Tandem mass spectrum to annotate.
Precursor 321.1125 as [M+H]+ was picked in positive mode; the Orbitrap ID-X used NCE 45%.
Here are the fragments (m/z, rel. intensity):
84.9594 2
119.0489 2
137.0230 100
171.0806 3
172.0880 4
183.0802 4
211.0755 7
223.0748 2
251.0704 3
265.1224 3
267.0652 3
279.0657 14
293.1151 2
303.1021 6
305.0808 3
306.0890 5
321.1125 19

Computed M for [M+H]+: 321.1125 - 1.0073 = 320.1052
Candidates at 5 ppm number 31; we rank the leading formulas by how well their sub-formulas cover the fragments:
C11H18FN4O4P +0.8 ppm, 97%
C20H16O4 +1.1 ppm, 97%
C10H14F2N6O4 +2.4 ppm, 97%
C12H18ClFN4O3 +0.2 ppm, 94%
Parsimony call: C20H16O4 (+1.1 ppm, RDBE 13) beats C10H14F2N6O4, which covers the fragments equally but needs more heteroatom kinds.
Fragments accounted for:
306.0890 C19H14O4+, loss of a methyl radical (CH3)
305.0808 C19H13O4+, loss of CH4
303.1021 C20H15O3+, loss of water (H2O)
279.0657 C17H11O4+, loss of C3H6
211.0755 C14H11O2+, loss of C6H6O2
Structural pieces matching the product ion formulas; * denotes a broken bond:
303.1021 *c1ccc2c(=O)c(-c3ccc4c(c3)C=CC(C)(C)O4)coc2c1
279.0657 *C=Cc1cc(-c2coc3cc(O)ccc3c2=O)ccc1O*
Compound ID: Corylin; molecular formula C20H16O4; SMILES c12cc(-c3coc4cc(O)ccc4c3=O)ccc1OC(C)(C)C=C2
Chemical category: Phenylpropanoids and polyketides > Isoflavonoids > Pyranoisoflavonoids
Q: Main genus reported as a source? Cullen
